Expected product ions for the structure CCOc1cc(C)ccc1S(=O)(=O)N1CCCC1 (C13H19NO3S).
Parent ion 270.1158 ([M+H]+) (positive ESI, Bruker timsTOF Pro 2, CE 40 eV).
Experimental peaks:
  70.0655 3 (C4H8N+)
  77.0388 27 (C6H5+)
  79.0544 18 (C6H7+)
  91.0546 6 (C7H7+)
  107.0494 100 (C7H7O+)
  123.0445 12
  135.0809 6 (C9H11O+)
